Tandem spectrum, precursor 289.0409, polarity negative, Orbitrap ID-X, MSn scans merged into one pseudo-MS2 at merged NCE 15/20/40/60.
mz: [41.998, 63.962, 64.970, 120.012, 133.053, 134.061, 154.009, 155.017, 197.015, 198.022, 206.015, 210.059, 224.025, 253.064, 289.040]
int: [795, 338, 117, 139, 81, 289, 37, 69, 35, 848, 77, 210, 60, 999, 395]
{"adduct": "[M+Cl]-", "formula": "C11H14N2O3S", "neutral_losses": "ClH (hydrogen chloride) to 253.064", "rdbe": "6", "smiles": "Cc1ccc(S(=O)(=O)NC2CC2)cc1C(N)=O"}
